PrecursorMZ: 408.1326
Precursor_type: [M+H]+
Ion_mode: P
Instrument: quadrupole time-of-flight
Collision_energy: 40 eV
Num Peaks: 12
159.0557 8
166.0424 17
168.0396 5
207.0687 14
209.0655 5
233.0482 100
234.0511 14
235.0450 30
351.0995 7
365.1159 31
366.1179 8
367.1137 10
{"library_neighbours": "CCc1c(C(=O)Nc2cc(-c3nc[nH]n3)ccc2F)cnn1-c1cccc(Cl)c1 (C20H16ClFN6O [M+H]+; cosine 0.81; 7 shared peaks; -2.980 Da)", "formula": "C20H18ClN7O", "precursor_ion": "C20H19ClN7O+", "fragments": "233.0482 C12H10ClN2O+, 207.0687 C11H12ClN2+", "smiles": "CCc1c(C(=O)Nc2cccc(-c3nnnn3C)c2)cnn1-c1cccc(Cl)c1"}
